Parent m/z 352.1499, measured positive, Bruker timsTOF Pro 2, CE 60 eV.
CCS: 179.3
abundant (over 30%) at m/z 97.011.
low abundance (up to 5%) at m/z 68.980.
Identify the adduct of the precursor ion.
[M+H]+
Which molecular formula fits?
C17H22FN3O2S
Q: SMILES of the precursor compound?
C(C1CC(F)CN1Cc1cccs1)N(C)C(=O)c1c(C)noc1C
